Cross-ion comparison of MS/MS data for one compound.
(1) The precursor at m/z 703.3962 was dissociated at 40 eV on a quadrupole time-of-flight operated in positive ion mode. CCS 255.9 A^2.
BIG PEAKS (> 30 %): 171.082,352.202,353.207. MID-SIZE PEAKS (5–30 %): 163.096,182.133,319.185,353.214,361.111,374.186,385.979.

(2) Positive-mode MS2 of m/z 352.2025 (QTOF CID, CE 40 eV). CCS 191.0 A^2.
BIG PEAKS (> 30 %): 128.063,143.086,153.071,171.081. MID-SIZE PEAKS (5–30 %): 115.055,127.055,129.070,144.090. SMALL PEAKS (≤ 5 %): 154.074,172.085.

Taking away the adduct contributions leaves 351.1945 from 703.3962 as [2M+H]+; 351.1952 from 352.2025 as [M+H]+.
{"formula": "C21H25N3O2", "fragments": "from the [2M+H]+ precursor, 352.202 C21H26N3O2+; 171.082 C12H11O+", "smiles": "C1(C(=O)NC(c2nc(C3CC3)no2)C(C)C)CC12CCc1ccccc12"}
